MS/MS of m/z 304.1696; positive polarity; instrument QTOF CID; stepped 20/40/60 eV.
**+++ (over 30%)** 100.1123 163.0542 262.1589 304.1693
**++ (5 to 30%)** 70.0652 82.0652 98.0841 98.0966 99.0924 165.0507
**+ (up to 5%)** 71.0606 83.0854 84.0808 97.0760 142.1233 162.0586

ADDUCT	[M+H]+
FORMULA	C13H25N3O3S
FRAGMENTS	262.1589 C11H24N3O2S+; 100.1123 C6H14N+; 99.0924 C5H11N2+; 98.0966 C6H12N+; 98.0841 C5H10N2+; 82.0652 C5H8N+; 70.0652 C4H8N+
NEUTRAL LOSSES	C2H2O (ketene) to 262.1589
DIAGNOSTIC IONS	84.0808 = tetrahydropyridinium (piperidine type)
SMILES	CC(=O)N1CCCN(S(=O)(=O)N2CCCC(C)C2)CC1
